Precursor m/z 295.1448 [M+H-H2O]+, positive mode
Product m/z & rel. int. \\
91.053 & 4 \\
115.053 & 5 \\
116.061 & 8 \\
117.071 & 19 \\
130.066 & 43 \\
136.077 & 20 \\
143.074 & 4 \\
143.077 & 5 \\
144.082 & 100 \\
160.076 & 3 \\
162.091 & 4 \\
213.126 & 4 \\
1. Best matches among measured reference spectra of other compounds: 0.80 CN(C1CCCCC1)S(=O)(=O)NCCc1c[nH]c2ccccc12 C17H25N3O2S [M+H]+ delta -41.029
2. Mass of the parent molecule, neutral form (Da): 312.1474
3. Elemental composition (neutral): C18H20N2O3
4. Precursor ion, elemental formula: C18H19N2O2+
5. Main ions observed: 144.082 C10H10N+, 136.077 C8H10NO+, 130.066 C9H8N+, 117.071 C9H9+, 116.061 C9H8+
6. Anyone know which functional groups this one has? amide; alcohol; methoxy; aniline nitrogen; benzene ring
7. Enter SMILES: COc1cccc(NC(=O)CN2CC(O)Cc3ccccc32)c1
8. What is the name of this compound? 2-(3-hydroxy-1,2,3,4-tetrahydroquinolin-1-yl)-N-(3-methoxyphenyl)acetamide
9. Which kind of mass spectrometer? Bruker timsTOF Pro 2
10. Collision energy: 40 eV
11. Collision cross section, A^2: 168.8
